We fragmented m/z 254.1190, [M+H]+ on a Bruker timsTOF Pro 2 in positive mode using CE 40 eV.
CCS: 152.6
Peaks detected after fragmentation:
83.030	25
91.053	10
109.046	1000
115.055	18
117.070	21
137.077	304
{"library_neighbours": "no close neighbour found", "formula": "C13H16FNO3", "precursor_ion": "C13H17FNO3+", "diagnostic_ions": "109.046 = fluorobenzyl", "smiles": "c1cccc(F)c1C(C)(C)C(=O)NC(C)C(=O)O"}
